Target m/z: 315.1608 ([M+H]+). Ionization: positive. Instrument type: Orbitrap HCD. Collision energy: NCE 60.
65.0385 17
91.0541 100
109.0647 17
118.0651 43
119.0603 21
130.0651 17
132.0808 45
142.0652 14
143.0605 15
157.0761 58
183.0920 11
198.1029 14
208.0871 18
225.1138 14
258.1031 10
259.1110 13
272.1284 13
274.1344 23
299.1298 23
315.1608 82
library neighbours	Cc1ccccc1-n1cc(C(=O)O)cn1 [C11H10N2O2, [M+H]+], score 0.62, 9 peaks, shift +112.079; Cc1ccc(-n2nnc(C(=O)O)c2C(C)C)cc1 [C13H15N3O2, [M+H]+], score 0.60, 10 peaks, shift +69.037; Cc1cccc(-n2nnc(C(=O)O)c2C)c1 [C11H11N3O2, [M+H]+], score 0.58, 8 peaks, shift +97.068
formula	C20H18N4
precursor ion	C20H19N4+
fragments	299.1298 C19H15N4+, 225.1138 C13H13N4+, 208.0871 C13H10N3+, 91.0541 C7H7+
rdbe	14
smiles	Cc1ccc(-c2nnc(C)c3nn(-c4ccc(C)cc4)cc23)cc1
